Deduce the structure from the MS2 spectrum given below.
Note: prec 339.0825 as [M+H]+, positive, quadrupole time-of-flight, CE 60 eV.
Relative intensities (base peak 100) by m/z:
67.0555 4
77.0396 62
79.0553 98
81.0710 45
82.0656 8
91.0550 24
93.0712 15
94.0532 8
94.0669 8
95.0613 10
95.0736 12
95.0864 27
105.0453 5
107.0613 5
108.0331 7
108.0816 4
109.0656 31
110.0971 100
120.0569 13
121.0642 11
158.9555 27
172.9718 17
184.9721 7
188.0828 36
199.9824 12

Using [M+H]+, the arithmetic 339.0825 - 1.0073 gives 338.0752 Da for M.
Elemental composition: C14H19BrN4O, +3.0 ppm, RDBE 7.
Peak-by-peak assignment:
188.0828 C10H10N3O+, loss of C4H10BrN
158.9555 C4H4BrN2+, loss of C10H16N2O
110.0971 C7H12N+, loss of C7H8BrN3O
109.0656 C7H9O+, loss of C7H11BrN4
81.0710 C6H9+, loss of C8H11BrN4O
79.0553 C6H7+, loss of C8H13BrN4O
77.0396 C6H5+, loss of C8H15BrN4O
The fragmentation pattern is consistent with O=C(C1NCC12CCCC2)N1CCn2ncc(Br)c2C1, formula C14H19BrN4O.
